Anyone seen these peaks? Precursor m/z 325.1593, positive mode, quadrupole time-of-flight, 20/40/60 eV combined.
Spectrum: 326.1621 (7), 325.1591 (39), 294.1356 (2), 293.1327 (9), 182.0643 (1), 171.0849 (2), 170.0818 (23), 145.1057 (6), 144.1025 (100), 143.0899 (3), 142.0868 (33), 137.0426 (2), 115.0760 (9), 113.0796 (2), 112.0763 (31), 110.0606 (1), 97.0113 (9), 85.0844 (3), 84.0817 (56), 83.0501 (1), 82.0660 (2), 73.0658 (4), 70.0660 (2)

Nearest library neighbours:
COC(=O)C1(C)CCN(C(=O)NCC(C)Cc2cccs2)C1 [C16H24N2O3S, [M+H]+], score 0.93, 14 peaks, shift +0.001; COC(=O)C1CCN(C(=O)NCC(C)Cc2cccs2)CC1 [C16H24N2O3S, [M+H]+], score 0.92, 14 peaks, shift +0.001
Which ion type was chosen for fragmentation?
[M+H]+
Which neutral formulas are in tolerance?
C11H19F3N6O2 (-0.4 ppm), C16H22ClFN4 (+1.0 ppm), C14H18F2N6O (+3.1 ppm), C16H24N2O3S (+3.9 ppm), C17H25O4P (+9.2 ppm); 39 CHNOPSFCl formulas within 10 ppm
Write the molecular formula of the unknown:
C16H24N2O3S
Fragment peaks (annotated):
144.1025 C7H14NO2+, 142.0868 C7H12NO2+, 84.0817 C5H10N+
Characteristic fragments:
84.0817 = tetrahydropyridinium (piperidine type)
Inferred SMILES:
c1ccc(CC(C)CNC(=O)N2CCCC(C(=O)OC)C2)s1
